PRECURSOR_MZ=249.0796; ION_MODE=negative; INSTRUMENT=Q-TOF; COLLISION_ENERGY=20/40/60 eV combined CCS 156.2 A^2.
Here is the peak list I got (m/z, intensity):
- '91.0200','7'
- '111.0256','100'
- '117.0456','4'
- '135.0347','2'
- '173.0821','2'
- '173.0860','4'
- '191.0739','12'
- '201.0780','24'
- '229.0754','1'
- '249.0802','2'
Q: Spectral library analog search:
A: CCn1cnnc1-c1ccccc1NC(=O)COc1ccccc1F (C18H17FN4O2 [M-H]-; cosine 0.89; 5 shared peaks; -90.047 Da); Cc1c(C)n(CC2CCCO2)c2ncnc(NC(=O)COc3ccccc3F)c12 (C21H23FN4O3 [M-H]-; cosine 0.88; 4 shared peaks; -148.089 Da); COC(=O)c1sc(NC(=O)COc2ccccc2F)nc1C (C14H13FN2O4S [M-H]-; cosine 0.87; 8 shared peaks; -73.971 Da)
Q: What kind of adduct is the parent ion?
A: [M-H]-
Q: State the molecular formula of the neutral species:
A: C11H11FN4O2
Q: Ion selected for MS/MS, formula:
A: C11H10FN4O2-
Q: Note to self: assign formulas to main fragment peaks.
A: 201.0780 C10H9N4O-; 191.0739 C9H8FN4-; 111.0256 C6H4FO-
Q: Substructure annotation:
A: amide, benzene ring, aryl fluoride
Q: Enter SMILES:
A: Cn1cnnc1NC(=O)COc1ccccc1F
Q: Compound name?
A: 2-(2-fluorophenoxy)-N-(4-methyl-4H-1,2,4-triazol-3-yl)acetamide
